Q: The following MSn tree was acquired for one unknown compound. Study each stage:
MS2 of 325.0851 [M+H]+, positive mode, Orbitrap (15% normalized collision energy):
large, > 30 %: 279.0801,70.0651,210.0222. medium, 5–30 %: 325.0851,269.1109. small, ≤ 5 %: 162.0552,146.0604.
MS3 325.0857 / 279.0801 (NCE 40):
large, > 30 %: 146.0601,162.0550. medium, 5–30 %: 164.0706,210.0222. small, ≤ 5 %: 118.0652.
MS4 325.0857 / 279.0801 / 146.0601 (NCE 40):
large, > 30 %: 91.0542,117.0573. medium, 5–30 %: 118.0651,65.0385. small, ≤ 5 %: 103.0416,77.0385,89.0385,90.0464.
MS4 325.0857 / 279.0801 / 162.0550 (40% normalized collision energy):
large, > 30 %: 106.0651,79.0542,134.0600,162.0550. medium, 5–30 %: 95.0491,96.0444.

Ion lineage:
C14H17N2O5S+, minus CH2O2 gives C13H15N2O3S+, minus C4H7NO2S gives C9H8NO+
Formula: C14H16N2O5S
Smiles: c12cc(S(=O)(=O)N3CCCC3C(=O)O)ccc1N(C)C(=O)C2
